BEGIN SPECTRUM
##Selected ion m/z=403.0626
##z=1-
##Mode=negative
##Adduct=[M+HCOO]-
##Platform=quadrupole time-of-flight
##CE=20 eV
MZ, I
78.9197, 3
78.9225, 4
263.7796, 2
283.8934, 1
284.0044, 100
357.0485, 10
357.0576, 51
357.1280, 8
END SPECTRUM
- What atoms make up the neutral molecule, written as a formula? C13H19BrN4O3
- Which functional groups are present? amide, alcohol, piperidine, pyrazole, aryl bromide
- Annotated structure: CNC(=O)CC1(O)CCCN(C(=O)c2nn(C)cc2Br)C1
